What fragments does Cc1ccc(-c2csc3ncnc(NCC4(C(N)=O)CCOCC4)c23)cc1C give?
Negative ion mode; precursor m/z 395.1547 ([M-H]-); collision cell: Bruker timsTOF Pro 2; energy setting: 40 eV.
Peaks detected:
128.0717 100
254.0758 29
110.0613 26
126.0563 22
377.1442 14
98.0613 13
395.1554 12
108.0459 7
CCS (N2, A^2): 193.4
